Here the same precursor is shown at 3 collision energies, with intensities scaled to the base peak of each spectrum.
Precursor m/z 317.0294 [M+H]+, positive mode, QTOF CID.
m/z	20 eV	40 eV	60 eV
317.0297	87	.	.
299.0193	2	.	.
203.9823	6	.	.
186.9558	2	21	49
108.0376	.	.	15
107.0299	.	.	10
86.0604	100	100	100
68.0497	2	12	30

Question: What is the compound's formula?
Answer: C12H14BrFN2O2
Question: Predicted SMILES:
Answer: O=C(NCc1cc(F)ccc1Br)C1CC(O)CN1
